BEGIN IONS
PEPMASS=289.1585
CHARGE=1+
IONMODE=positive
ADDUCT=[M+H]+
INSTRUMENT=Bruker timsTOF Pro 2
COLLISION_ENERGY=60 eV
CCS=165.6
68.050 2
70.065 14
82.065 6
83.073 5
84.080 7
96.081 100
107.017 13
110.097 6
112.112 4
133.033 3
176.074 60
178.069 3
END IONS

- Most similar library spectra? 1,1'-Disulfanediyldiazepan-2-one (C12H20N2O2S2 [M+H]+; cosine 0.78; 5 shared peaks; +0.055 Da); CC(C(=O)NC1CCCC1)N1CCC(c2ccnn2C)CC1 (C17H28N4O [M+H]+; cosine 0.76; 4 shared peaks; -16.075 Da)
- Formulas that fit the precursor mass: C13H24N2O3S (+1.6 ppm), C16H20F4 (+3.9 ppm), C14H17FN6 (+4.7 ppm), C15H25ClO3 (+6.9 ppm), C13H21FN2O4 (+9.3 ppm); 18 CHNOPSFCl formulas within 10 ppm
- Formula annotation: C13H24N2O3S
- Major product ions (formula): 176.074 C7H14NO2S+; 107.017 C3H7O2S+; 96.081 C6H10N+; 84.080 C5H10N+; 70.065 C4H8N+
- Which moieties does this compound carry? amide; sulfone; tertiary amine; piperidine
- What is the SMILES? CC(C(=O)N1CCCCC1)N1CCCS(=O)(=O)CC1
- What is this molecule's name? 4-[1-oxo-1-(piperidin-1-yl)propan-2-yl]-1lambda6,4-thiazepane-1,1-dione
